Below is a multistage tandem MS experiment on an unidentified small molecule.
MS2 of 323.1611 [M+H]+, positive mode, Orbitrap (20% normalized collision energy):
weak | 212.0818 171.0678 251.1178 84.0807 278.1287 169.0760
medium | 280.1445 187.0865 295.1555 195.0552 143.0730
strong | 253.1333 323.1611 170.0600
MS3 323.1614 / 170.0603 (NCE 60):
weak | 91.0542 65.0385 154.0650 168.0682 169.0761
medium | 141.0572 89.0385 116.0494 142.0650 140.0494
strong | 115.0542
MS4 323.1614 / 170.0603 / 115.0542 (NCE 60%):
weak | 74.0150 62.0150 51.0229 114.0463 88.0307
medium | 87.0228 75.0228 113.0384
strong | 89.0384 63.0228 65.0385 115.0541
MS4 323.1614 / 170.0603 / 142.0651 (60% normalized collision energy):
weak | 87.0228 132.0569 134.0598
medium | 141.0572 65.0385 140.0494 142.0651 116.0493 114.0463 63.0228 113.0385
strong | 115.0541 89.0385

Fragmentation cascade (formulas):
C17H19N6O+, minus C6H11N5 gives C11H8NO+, minus C2HNO gives C9H7+
C17H19N6O+, minus C6H11N5 gives C11H8NO+, minus CO gives C10H8N+
1. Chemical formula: C17H18N6O
2. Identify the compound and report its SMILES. Cc1ccnc2ccc(C(=O)NC3(c4nn[nH]n4)CCCC3)cc12
